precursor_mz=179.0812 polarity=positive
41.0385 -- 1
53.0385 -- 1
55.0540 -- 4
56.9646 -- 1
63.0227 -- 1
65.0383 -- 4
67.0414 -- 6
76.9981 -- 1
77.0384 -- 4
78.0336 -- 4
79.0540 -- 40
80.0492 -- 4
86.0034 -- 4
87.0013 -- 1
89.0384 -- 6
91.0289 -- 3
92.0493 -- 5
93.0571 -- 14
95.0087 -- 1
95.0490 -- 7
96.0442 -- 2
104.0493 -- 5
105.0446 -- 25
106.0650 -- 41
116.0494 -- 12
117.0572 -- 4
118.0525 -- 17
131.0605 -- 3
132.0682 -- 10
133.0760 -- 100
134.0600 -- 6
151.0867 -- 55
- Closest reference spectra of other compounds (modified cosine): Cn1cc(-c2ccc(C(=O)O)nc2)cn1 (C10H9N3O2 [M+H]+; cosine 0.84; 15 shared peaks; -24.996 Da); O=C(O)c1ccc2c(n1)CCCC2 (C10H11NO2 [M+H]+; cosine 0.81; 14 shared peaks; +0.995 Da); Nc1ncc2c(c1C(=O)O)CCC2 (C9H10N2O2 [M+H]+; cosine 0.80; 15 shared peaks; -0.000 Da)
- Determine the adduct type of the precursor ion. [M+H]+
- What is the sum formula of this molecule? C9H10N2O2
- For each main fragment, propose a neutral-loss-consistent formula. 151.0867 C8H11N2O+, 133.0760 C8H9N2+, 118.0525 C7H6N2+, 106.0650 C7H8N+, 105.0446 C6H5N2+
- Annotated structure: n1c(C(=O)O)ccc2c1CCCN2
- MS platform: Orbitrap ID-X
- Which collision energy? 60% (normalized)
